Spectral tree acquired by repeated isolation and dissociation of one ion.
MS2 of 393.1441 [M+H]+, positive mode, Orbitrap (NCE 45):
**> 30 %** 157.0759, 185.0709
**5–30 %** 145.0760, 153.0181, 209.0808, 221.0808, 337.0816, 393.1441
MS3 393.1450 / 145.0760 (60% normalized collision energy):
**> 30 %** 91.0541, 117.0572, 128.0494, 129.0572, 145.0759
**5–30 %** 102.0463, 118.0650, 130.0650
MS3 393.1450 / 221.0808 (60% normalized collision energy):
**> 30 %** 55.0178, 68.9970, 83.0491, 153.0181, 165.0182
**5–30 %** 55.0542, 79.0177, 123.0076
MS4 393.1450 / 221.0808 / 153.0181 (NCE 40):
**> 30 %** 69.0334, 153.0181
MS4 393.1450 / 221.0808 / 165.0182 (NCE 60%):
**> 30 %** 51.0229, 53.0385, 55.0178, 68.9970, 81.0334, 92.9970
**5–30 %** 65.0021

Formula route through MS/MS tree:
C22H21N2O5+, minus C13H12O5 gives C9H9N2+
C22H21N2O5+, minus C10H8N2O gives C12H13O4+, minus C5H8 gives C7H5O4+
C22H21N2O5+, minus C10H8N2O gives C12H13O4+, minus C4H8 gives C8H5O4+
{"formula": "C22H20N2O5", "smiles": "CC1(C)CC(=O)c2c(O)cc(OCC(=O)Nc3cccc4ncccc34)cc2O1"}
